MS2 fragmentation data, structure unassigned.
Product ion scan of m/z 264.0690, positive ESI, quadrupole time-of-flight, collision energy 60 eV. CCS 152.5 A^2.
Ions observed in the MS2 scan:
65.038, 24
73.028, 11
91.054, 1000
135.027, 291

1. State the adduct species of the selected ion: [M+H-CH3OH]+
2. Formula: C14H17NO4S
3. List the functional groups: carboxylic acid; amide; methoxy; thioether; benzene ring
4. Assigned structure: COCCN(CC(=O)O)C(=O)C1CSc2ccccc21
